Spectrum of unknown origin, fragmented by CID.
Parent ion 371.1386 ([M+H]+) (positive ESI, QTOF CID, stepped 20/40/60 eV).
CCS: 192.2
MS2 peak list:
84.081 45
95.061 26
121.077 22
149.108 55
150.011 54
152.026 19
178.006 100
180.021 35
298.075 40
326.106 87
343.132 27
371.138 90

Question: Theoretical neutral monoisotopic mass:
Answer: 370.1309
Question: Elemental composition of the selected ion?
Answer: C18H20ClN6O+
Question: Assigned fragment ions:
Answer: 149.108 C9H13N2+; 95.061 C5H7N2+; 84.081 C5H10N+
Question: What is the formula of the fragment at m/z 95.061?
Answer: C5H7N2+
Question: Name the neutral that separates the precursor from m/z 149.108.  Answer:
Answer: C9H7ClN4O
Question: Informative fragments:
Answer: 84.081 = tetrahydropyridinium (piperidine type)
Question: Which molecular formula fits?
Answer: C18H19ClN6O
Question: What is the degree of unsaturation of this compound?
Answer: 12
Question: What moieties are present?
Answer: amide, benzene ring, piperidine, pyrazole, aryl chloride
Question: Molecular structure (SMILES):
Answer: n1nc(C(=O)N2CCCCC2c2ccnn2C)cn1-c1ccccc1Cl
Question: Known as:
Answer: 1-[1-(2-chlorophenyl)-1H-1,2,3-triazole-4-carbonyl]-2-(1-methyl-1H-pyrazol-5-yl)piperidine
